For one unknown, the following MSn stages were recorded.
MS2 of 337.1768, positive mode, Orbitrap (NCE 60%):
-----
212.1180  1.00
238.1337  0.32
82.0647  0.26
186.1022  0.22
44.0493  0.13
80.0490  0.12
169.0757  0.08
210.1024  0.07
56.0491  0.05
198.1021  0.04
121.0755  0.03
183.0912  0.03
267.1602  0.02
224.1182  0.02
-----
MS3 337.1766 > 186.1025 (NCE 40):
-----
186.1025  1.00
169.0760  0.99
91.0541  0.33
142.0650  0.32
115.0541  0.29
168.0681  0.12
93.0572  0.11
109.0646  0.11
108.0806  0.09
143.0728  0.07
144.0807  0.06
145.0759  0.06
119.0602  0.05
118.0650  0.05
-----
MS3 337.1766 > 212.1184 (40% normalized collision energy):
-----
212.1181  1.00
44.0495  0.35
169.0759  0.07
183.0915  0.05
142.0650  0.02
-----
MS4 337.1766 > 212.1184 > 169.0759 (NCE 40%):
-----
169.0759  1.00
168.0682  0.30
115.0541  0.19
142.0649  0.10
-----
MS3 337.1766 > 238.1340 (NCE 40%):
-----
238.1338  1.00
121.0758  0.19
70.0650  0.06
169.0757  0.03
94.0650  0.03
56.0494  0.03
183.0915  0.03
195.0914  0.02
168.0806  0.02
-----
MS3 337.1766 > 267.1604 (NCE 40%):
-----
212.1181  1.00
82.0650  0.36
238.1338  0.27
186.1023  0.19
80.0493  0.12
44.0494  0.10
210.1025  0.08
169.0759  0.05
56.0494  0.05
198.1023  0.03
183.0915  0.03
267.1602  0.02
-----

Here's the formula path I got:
C18H21N6O+ -(C7H9N3O)-> C11H12N3+
C18H21N6O+ -(C5H7N3O)-> C13H14N3+ -(C2H5N)-> C11H9N2+
C18H21N6O+ -(C3H5N3O)-> C15H16N3+
C18H21N6O+ -(C2H2N2O)-> C16H19N4+
{"adduct": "[M+H]+", "formula": "C18H20N6O", "smiles": "Cc1ccccc1-c1ccc(N2CCN(Cc3nnco3)CC2)nn1"}
